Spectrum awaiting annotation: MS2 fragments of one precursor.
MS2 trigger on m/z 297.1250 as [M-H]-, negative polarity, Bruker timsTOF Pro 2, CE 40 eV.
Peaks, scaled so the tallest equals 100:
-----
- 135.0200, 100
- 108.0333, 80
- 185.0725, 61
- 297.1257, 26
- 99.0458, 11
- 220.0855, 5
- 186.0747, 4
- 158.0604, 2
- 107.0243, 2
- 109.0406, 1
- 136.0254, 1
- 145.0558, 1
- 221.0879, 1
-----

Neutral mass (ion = [M-H]-): 297.1250 + 1.0073 = 298.1323 Da.
The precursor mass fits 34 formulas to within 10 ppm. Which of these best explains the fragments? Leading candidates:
C10H18N8OS -0.5 ppm, 94%
C17H18N2O3 +1.8 ppm, 97%
C11H19N6O2P +5.3 ppm, 98%
C9H23ClN6OS -6.6 ppm, 93%
C10H15FN8O2 +7.0 ppm, 100%
Tied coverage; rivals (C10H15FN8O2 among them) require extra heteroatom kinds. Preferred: C17H18N2O3, +1.8 ppm, RDBE 10.
Fragment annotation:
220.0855 C11H12N2O3-, loss of C6H5
185.0725 C11H9N2O-, loss of C6H8O2
135.0200 C6H3N2O2-, loss of C11H14O
108.0333 C5H4N2O-, loss of C12H13O2
99.0458 C5H7O2-, loss of C12H10N2O
Give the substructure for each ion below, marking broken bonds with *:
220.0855 *Oc1ccc(NC(=O)C2CCCOC2)cn1
185.0725 *Nc1ccc(Oc2ccccc2)nc1
135.0200 *Oc1ccc(NC(*)=O)cn1
108.0333 *Nc1ccc(O*)nc1
Best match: N-(6-phenoxypyridin-3-yl)oxane-3-carboxamide (C17H18N2O3), SMILES O=C(Nc1ccc(Oc2ccccc2)nc1)C1CCCOC1
